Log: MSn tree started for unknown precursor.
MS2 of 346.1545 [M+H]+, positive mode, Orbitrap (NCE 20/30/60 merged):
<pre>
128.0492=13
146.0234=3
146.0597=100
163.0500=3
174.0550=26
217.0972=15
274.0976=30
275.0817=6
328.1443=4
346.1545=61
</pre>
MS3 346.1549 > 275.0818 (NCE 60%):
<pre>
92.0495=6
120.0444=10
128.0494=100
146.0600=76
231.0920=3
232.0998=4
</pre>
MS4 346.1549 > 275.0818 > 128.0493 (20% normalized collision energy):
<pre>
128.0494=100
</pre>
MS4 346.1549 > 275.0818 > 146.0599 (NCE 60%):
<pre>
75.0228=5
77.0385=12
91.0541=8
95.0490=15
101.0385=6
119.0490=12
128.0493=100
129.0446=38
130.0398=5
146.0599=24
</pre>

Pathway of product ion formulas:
C21H20N3O2+ -(C4H9N)-> C17H11N2O2+ -(C8H5NO2)-> C9H6N+
C21H20N3O2+ -(C4H9N)-> C17H11N2O2+ -(C8H3NO)-> C9H8NO+
Deduce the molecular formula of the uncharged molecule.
C21H19N3O2
What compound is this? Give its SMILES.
CCC1COC(c2ccccc2NC(=O)c2ccc3ccccc3n2)=N1
